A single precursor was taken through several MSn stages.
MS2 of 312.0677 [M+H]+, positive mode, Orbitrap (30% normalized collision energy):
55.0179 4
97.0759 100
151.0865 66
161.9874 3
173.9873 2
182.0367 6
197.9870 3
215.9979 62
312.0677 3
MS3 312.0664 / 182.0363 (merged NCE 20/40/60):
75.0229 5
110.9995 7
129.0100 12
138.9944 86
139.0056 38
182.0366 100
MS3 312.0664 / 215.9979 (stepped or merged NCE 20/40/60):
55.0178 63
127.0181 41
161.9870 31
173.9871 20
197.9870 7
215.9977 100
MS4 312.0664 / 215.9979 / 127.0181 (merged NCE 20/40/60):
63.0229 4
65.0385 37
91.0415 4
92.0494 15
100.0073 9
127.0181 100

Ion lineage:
C14H16Cl2N3O+, minus C5H7ClN2 gives C9H9ClNO+
C14H16Cl2N3O+, minus C5H8N2 gives C9H8Cl2NO+
Assigned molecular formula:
C14H15Cl2N3O
Proposed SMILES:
Cc1cc(C)n(CCC(=O)Nc2cc(Cl)cc(Cl)c2)n1
